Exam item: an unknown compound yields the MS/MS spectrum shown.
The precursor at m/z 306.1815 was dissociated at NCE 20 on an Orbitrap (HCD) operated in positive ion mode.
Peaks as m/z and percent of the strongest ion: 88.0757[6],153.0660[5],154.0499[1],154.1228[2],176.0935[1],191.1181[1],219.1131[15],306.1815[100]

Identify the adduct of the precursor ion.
[M+H]+
Monoisotopic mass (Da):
305.1739
Any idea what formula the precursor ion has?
C16H24N3O3+
Empirical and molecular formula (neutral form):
C16H23N3O3
How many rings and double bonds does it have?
7
Which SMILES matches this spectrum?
O=C(NCC1(N2CCOCC2)CCC1)c1cc(C2CC2)on1
